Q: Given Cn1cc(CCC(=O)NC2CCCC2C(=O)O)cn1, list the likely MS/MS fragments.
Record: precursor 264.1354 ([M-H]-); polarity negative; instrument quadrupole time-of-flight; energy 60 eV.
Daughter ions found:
moderate: 80.050 81.045 107.059 109.077 110.061 121.039 152.080
intense: 128.071
CCS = 160.8
